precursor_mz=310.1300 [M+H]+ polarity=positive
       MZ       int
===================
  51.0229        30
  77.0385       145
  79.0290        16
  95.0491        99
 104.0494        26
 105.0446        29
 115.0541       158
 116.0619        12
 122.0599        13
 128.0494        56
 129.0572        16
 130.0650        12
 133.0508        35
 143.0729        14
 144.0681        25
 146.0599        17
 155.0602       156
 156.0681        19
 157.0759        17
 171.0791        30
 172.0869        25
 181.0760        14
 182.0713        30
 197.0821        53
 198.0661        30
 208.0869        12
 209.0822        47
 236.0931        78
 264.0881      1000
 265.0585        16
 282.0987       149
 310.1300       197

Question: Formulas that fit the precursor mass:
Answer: C16H15N5O2 (+0.5 ppm), C10H21Cl2N7 (-2.7 ppm), C15H19NO6 (+4.8 ppm); 16 CHNOPSFCl formulas within 5 ppm
Question: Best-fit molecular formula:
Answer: C16H15N5O2
Question: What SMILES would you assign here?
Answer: CCOC(=O)c1cnn(-c2ccc(-c3ccccc3)nn2)c1N
Question: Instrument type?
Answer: Orbitrap ID-X, MSn scans merged into one pseudo-MS2
Question: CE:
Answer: NCE 20/30/40/60 merged
